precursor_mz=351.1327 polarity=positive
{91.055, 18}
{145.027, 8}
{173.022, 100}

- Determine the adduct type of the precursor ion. [M+H]+
- Predicted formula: C18H17F3N2O2
- PRECURSOR_FORMULA: C18H18F3N2O2+
- Give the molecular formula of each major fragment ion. 173.022 C8H4F3O+; 145.027 C7H4F3+
- Seeing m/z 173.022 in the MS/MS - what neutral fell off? C10H14N2O
- IHD? 10
- Detected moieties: amide; benzene ring; trifluoromethyl
- Compound: N-benzyl-2-{[2-(trifluoromethyl)phenyl]formamido}propanamide
- Predicted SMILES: CC(NC(=O)c1ccccc1C(F)(F)F)C(=O)NCc1ccccc1
- Instrument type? Bruker timsTOF Pro 2
- Energy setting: 40 eV
